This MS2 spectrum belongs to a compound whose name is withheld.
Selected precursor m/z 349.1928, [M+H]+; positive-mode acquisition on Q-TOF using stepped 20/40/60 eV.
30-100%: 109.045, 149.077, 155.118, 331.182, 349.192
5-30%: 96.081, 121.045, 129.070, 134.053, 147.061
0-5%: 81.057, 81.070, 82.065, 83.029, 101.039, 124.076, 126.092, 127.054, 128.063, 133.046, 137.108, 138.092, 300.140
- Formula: C19H25FN2O3
- SMILES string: CNC(=O)CC1(O)CCCN(C(=O)C2(c3cccc(F)c3)CCC2)C1
